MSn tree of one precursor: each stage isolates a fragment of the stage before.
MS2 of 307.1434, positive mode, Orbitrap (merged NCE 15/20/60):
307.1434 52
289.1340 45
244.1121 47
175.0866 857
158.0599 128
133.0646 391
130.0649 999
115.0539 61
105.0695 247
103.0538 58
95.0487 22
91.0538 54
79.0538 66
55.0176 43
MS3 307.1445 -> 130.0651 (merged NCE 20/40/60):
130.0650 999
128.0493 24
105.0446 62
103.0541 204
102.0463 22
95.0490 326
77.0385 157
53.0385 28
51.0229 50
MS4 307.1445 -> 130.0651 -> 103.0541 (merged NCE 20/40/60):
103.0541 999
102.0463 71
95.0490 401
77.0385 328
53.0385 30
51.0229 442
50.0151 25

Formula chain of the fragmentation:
C19H19N2O2+ -(C10H11NO2)-> C9H8N+ -(CHN)-> C8H7+
adduct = [M+H]+
formula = C19H18N2O2
smiles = N(C(=O)Cc1c[nH]c2ccccc12)C1c2ccccc2CC1O
